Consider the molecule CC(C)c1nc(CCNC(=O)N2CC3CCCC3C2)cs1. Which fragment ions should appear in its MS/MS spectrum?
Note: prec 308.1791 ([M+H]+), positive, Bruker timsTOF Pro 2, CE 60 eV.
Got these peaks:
67.0547 (2, C5H7+), 77.0387 (4, C6H5+), 81.0701 (3, C6H9+), 85.0112 (18), 91.0545 (3, C7H7+), 93.0705 (9, C7H9+), 95.0860 (35, C7H11+), 112.0221 (7, C5H6NS+), 112.1127 (10, C7H14N+), 126.0378 (4, C6H8NS+), 138.0380 (61, C7H8NS+), 139.0456 (100, C7H9NS+), 141.0614 (8, C7H11NS+), 154.0694 (63, C8H12NS+), 197.0747 (4, C9H13N2OS+)
